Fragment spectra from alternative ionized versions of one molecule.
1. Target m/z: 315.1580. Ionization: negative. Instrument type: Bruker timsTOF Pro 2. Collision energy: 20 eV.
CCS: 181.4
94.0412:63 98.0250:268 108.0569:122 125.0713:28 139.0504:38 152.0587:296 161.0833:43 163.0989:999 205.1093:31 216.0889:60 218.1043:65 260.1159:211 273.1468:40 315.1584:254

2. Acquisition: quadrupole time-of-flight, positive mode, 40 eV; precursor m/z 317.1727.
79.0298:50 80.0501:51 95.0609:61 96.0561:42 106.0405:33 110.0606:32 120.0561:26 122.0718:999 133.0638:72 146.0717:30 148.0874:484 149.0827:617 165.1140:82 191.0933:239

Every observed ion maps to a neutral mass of 316.1653 from 315.1580 as [M-H]-; 316.1654 from 317.1727 as [M+H]+.
Based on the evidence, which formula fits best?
C15H20N6O2
Major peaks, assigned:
from the [M+H]+ precursor, 191.0933 C9H11N4O+, 165.1140 C8H13N4+, 149.0827 C7H9N4+, 148.0874 C8H10N3+, 122.0718 C6H8N3+
Candidate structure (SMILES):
C(=O)(Nc1c(CC)noc1C)N1CCN(c2ncccn2)CC1
